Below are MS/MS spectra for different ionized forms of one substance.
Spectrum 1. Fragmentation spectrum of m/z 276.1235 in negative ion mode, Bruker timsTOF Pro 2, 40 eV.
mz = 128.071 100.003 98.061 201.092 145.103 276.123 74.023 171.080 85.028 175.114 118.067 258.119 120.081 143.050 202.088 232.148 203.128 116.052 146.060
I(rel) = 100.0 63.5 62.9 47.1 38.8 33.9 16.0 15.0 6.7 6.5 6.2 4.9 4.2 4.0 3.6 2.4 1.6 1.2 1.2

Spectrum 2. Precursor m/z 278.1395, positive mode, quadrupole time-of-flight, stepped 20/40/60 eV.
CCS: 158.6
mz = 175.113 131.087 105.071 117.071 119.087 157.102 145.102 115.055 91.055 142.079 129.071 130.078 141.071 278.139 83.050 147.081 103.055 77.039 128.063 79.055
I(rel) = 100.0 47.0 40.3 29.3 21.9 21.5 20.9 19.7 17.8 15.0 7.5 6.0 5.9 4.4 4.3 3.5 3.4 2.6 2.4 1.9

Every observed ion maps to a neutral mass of 277.1308 from 276.1235 as [M-H]-, 277.1322 from 278.1395 as [M+H]+.
Q: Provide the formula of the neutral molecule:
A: C15H19NO4
Q: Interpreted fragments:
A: from the [M-H]- precursor, 201.092 C13H13O2-; 145.103 C11H13-; 128.071 C6H10NO2-; 100.003 C3H2NO3-; 98.061 C5H8NO-
Q: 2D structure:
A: Cc1ccccc1C1(C(=O)NCC(=O)O)CCOCC1
